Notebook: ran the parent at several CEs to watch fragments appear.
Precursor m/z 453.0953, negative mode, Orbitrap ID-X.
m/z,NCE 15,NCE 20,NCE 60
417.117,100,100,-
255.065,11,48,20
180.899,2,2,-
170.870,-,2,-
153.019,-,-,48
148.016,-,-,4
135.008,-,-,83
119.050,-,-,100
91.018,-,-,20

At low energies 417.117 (C21H21O9-) dominates the spectrum; 119.050 (C8H7O-) does so at high energies.
Which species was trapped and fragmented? [M+Cl]-. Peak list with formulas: 417.117 C21H21O9-, 135.008 C7H3O3-, 119.050 C8H7O-, 91.018 C6H3O-. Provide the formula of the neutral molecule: C21H22O9. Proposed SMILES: O=C1CC(c2ccc(OC3OC(CO)C(O)C(O)C3O)cc2)Oc2cc(O)ccc21. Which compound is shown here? Liquiritin. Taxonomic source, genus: Glycyrrhiza.
